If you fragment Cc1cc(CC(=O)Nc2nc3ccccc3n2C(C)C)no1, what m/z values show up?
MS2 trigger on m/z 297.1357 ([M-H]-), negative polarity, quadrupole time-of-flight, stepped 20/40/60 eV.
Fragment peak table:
- INTENSE: 132.057 [C7H6N3-], 174.104 [C10H12N3-], 297.135 [C16H17N4O2-]
- MODERATE: 82.030 [C4H4NO-], 96.046 [C5H6NO-], 122.025 [C6H4NO2-], 255.125 [C14H15N4O-]
- FAINT: 131.049
Collision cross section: 175.8
